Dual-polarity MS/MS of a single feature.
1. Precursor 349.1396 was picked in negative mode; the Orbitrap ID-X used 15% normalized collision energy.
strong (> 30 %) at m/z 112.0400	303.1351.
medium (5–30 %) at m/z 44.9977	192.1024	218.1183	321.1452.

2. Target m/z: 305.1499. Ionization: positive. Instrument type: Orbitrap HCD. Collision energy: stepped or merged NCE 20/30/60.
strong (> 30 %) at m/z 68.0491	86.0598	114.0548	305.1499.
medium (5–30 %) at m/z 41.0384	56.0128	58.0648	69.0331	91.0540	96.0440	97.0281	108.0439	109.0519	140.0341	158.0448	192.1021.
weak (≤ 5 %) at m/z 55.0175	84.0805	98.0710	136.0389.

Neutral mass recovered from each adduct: 304.1414 from 349.1396 as [M+HCOO]-; 304.1426 from 305.1499 as [M+H]+.
Formula	C16H20N2O4
Fragments	from the [M+H]+ precursor, 192.1021 C11H14NO2+, 114.0548 C5H8NO2+, 96.0440 C5H6NO+, 86.0598 C4H8NO+, 68.0491 C4H6N+
Smiles	CCCCOc1ccc(NC(=O)N2CC3CC2C(=O)O3)cc1
